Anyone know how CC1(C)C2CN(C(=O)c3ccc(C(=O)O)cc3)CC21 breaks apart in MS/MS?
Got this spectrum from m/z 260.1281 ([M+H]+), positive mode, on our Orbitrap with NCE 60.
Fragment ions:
55.0540 3 C4H7+
65.0382 38 C5H5+
67.0539 7 C5H7+
93.0331 3 C6H5O+
95.0487 8 C6H7O+
95.0851 2 C7H11+
105.0332 4 C7H5O+
111.0436 2
121.0280 15 C7H5O2+
139.0386 19
149.0229 100 C8H5O3+
